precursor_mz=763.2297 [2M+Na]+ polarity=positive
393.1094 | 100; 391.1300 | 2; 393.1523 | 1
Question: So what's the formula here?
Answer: C19H19ClN4O2
Question: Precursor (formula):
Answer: C38H38Cl2N8NaO4+
Question: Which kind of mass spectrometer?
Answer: Bruker timsTOF Pro 2
Question: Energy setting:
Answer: stepped 20/40/60 eV
Question: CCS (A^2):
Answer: 267.1
